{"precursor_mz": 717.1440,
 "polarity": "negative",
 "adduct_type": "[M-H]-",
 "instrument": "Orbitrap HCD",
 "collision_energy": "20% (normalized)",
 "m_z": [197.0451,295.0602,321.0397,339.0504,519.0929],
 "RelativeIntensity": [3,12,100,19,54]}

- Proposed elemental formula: C36H30O16
- What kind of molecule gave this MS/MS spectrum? Phenylpropanoids and polyketides > 2-arylbenzofuran flavonoids
- Natural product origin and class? Shikimates and Phenylpropanoids / Lignans
- Which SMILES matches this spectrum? Oc1ccc(CC(OC(=O)C=Cc2ccc(O)c3c2C(C(=O)OC(Cc2ccc(O)c(O)c2)C(=O)O)C(c2ccc(O)c(O)c2)O3)C(=O)O)cc1O
- Identify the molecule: Salvianolic acid B
- Source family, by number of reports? Lamiaceae
